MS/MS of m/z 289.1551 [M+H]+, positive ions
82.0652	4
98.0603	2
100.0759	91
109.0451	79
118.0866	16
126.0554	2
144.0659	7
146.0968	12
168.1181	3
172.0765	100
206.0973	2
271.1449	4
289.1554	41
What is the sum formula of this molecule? C16H20N2O3. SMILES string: Cc1ccc2[nH]c(C(=O)N3CC(O)CC3CO)cc2c1C. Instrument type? Bruker timsTOF Pro 2. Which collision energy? 20 eV. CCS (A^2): 170.7.
